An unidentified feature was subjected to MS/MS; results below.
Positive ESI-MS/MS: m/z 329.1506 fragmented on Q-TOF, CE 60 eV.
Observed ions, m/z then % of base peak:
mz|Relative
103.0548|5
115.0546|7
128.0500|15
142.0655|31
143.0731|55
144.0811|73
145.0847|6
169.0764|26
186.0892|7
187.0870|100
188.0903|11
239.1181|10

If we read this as [M+H]+, the neutral should be 329.1506 - 1.0073 = 328.1433 Da.
Mass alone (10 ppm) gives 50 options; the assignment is C18H20N2O4, error +3.1 ppm, RDBE 10.
What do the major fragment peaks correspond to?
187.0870 C11H11N2O+, loss of C7H10O3
169.0764 C11H9N2+, loss of C7H12O4
144.0811 C10H10N+, loss of C8H11NO4
143.0731 C10H9N+, loss of C8H12NO4
142.0655 C10H8N+, loss of C8H13NO4
Fragment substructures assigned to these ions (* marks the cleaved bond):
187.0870 *NC(=O)c1ccc2nc(C)ccc2c1
144.0811 *c1ccc2nc(C)ccc2c1
143.0731 *c1ccc2nc(C)ccc2c1
142.0655 *c1ccc2nc(C)ccc2c1
Correct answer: Cc1ccc2cc(C(=O)NC3(CC(=O)O)CCOCC3)ccc2n1 with formula C18H20N2O4
